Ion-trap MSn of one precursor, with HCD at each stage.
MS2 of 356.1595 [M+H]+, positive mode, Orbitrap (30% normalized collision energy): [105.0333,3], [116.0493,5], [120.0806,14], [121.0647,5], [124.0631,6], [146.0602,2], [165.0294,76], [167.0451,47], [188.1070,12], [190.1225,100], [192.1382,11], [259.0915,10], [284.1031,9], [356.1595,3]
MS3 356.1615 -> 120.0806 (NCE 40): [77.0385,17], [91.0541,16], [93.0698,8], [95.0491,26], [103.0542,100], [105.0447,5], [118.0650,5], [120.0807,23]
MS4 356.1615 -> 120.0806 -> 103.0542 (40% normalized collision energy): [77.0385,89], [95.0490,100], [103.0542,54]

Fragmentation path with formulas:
C19H22N3O4+ -(C11H12N2O4)-> C8H10N+ -(H3N)-> C8H7+
1. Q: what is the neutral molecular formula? C19H21N3O4
2. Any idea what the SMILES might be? c1ccc(C2CN(C(=O)c3cc([N+](=O)[O-])cnc3C)C(C)(C)CO2)cc1
